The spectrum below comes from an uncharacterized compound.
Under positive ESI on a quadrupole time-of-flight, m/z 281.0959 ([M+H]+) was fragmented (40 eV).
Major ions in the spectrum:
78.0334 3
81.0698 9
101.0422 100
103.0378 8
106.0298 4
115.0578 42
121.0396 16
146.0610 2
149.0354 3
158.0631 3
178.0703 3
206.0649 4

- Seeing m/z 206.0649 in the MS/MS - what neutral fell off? C2H5NO2
- Which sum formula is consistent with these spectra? C13H16N2O3S
- Identify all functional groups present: carboxylic acid, amide, thioether, pyridine
- Elucidated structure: CC1(CNC(=O)c2ccc(C(=O)O)nc2)CCCS1
